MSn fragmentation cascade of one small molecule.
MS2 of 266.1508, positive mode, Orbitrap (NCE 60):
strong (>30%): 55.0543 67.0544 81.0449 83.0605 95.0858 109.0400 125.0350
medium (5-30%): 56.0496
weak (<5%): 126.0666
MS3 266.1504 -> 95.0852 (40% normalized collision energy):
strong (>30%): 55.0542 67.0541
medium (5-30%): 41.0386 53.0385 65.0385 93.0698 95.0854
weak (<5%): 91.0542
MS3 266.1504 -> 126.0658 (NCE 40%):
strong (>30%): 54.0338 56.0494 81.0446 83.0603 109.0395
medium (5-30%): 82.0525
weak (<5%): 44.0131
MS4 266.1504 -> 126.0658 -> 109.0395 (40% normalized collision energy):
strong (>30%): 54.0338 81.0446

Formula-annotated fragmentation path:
C13H20N3O3+ -(C6H9N3O3)-> C7H11+
C13H20N3O3+ -(C8H12O2)-> C5H8N3O+ -(H3N)-> C5H5N2O+
1. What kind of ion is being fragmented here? [M+H]+
2. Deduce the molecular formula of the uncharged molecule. C13H19N3O3
3. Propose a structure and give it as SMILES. CCC1CC(C(=O)Nc2c[nH]c(C(N)=O)c2)CCO1
4. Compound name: 4-(2-ethyloxane-4-amido)-1H-pyrrole-2-carboxamide
